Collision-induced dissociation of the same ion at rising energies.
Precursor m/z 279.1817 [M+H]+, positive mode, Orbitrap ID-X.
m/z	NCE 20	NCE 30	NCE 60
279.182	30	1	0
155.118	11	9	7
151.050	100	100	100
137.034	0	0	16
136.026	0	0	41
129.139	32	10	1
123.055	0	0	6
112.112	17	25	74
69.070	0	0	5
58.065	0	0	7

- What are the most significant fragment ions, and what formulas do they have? 155.118 C8H15N2O+; 151.050 C7H7N2O2+; 137.034 C6H5N2O2+; 136.026 C6H4N2O2+; 129.139 C7H17N2+; 112.112 C7H14N+
- Give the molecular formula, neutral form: C14H22N4O2
- Assigned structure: COc1ccc(NC(=O)NCC2CCN(C)CC2)cn1
